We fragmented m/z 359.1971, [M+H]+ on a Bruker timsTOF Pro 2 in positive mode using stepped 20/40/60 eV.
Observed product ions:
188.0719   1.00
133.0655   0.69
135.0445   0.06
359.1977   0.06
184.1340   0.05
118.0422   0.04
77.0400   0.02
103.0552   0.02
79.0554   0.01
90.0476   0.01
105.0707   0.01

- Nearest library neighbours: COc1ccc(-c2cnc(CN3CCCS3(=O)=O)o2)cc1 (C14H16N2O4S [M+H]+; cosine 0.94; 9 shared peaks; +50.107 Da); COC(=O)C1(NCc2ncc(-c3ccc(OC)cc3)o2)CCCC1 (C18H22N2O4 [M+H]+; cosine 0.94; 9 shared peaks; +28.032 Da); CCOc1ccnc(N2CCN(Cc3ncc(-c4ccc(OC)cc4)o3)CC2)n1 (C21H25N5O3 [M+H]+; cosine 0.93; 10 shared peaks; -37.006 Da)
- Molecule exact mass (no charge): 358.1893
- What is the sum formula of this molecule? C20H26N2O4
- Which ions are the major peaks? 188.0719 C11H10NO2+; 184.1340 C10H18NO2+
- Please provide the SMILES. COc1ccc(-c2cnc(CN3CCOCC4(CCOCC4)C3)o2)cc1
